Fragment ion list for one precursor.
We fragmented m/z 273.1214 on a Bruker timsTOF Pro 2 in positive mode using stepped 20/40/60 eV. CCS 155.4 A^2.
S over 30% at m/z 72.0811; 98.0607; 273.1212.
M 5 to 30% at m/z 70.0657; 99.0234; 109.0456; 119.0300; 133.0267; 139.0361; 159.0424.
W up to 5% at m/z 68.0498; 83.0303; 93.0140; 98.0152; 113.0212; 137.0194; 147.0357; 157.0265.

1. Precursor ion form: [M+H]+
2. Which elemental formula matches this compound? C13H15F3N2O
3. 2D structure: c1(F)cc(CCNC(=O)N(C)CC=C)cc(F)c1F
4. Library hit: 3-methyl-3-(prop-2-en-1-yl)-1-[2-(3,4,5-trifluorophenyl)ethyl]urea
